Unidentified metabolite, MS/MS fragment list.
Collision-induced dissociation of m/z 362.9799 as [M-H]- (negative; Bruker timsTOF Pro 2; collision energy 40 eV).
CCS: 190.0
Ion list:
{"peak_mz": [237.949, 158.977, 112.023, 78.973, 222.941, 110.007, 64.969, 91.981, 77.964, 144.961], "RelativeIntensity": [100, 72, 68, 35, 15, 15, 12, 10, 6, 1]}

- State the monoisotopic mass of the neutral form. 363.9874
- Peak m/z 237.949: C7H6Cl2NO2S-
- Proposed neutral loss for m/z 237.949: C6H7NS
- From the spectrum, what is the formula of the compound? C13H14Cl2N2O2S2
- Ring/double-bond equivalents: 7
- What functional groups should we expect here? sulfonamide; benzene ring; thiazole; aryl chloride
- Structural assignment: s1c(C)cnc1CCNS(=O)(=O)Cc1cc(Cl)cc(Cl)c1
- What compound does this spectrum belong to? 1-(3,5-dichlorophenyl)-N-[2-(5-methyl-1,3-thiazol-2-yl)ethyl]methanesulfonamide
